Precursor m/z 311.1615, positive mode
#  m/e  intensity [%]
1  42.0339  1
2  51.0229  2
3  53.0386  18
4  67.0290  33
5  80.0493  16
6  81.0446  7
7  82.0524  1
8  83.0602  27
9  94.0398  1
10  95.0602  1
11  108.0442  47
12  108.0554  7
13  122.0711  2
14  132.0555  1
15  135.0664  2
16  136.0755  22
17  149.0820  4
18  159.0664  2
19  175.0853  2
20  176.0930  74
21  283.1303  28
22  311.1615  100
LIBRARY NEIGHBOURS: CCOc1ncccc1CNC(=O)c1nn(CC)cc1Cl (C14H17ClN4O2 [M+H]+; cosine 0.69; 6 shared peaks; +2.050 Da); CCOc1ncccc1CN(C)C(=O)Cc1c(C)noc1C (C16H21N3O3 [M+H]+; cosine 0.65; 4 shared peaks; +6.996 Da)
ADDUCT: [M+H]+
NEUTRAL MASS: 310.1542
FORMULA: C16H18N6O
PRECURSOR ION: C16H19N6O+
SMILES: c1(CNc2cc(-n3ccnc3C)ncn2)ccc(OCC)nc1
INSTRUMENT: Orbitrap ID-X, MSn scans merged into one pseudo-MS2
COLLISION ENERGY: stepped or merged NCE 20/40/45/60
